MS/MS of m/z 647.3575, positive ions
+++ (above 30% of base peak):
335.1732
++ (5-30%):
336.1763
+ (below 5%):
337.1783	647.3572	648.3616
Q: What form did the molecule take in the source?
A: [2M+Na]+
Q: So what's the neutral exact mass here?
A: 312.1838
Q: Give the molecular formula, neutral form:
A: C19H24N2O2
Q: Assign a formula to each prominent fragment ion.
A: 335.1732 C19H24N2NaO2+
Q: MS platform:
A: Bruker timsTOF Pro 2
Q: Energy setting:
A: stepped 20/40/60 eV
Q: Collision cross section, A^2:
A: 244.2
